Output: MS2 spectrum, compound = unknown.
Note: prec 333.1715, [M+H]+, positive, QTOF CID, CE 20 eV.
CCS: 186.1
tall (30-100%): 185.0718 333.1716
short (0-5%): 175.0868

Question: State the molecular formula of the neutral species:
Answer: C20H20N4O
Question: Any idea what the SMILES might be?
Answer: Cc1ccnn1-c1ccc(C(=O)N2CCCC2c2ccccn2)cc1
Question: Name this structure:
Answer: 2-{1-[4-(5-methyl-1H-pyrazol-1-yl)benzoyl]pyrrolidin-2-yl}pyridine
